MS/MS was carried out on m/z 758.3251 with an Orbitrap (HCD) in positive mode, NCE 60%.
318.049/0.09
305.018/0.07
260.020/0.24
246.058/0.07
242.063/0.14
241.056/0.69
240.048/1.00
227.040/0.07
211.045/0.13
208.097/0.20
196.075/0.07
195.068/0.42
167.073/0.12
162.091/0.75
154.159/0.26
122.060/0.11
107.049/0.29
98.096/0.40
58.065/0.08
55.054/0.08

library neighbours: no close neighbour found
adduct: [M+NH4]+
formula: C37H48N4O8S2
smiles: CCCCC1(CCCC)CN(c2ccccc2)c2cc(SC)c(OCC(=O)NC(C(=O)NC(CC)C(=O)O)c3ccc(O)cc3)cc2S(=O)(=O)N1
name: Odevixibat
